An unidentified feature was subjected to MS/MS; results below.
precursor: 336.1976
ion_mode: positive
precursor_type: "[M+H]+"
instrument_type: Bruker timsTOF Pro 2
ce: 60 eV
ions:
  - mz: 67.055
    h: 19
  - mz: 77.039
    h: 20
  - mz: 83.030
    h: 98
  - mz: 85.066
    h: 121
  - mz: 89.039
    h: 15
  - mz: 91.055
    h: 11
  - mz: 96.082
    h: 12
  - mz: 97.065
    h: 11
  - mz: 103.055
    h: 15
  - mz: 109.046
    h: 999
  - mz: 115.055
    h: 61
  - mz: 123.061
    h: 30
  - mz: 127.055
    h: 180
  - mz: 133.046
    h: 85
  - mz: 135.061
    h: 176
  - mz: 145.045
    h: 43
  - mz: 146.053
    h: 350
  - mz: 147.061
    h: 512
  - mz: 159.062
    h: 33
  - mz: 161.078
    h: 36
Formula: C19H26FNO3
Groups: amide; alcohol; benzene ring; aryl fluoride
Smiles: C1(O)CCCC1(CNC(=O)C1CCOCC1)Cc1ccc(F)cc1
